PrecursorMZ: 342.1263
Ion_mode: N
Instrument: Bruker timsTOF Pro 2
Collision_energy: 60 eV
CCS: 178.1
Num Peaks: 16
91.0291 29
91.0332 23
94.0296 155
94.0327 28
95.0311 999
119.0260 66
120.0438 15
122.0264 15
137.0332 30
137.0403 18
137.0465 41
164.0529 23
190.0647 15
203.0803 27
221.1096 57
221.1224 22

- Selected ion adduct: [M-H]-
- What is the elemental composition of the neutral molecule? C18H18FN3O3
- Can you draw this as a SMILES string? O=C(NC1CCN(C(=O)c2cccnc2O)CC1)c1ccc(F)cc1
- Name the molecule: 4-fluoro-N-[1-(2-hydroxypyridine-3-carbonyl)piperidin-4-yl]benzamide
